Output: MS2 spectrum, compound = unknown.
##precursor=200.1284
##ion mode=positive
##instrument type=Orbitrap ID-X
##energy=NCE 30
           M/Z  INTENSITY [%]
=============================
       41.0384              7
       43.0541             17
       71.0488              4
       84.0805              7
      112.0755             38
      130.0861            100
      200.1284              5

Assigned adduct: [M+H]+. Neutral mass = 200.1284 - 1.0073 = 199.1211 Da.
Single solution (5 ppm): C10H17NO3, +1.4 ppm, RDBE 3.
Sub-formulas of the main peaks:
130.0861 C6H12NO2+, loss of C4H6O
112.0755 C6H10NO+, loss of C4H8O2
84.0805 C5H10N+, loss of C5H8O3; tetrahydropyridinium (piperidine type)
71.0488 C4H7O+, loss of C6H11NO2
43.0541 C3H7+, loss of C7H11NO3
41.0384 C3H5+, loss of C7H13NO3
Substructures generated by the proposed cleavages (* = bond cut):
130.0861 *N1CCC(C(=O)O)CC1
84.0805 *C1CCN(*)CC1
71.0488 *C(=O)C(C)C
Identified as C1CC(C(=O)O)CCN1C(=O)C(C)C (molecular formula C10H17NO3).
